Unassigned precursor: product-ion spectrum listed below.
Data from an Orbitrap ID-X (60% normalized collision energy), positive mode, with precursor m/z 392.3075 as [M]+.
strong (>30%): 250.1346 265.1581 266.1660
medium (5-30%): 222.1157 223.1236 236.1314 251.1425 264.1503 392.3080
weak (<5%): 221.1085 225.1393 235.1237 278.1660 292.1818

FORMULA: C26H38N3+
SMILES: CCCCCCCCC[n+]1c2cc(N(C)C)ccc2cc2ccc(N(C)C)cc21
NAME: 3,6-Bis(dimethylamino)-10-nonylacridinium
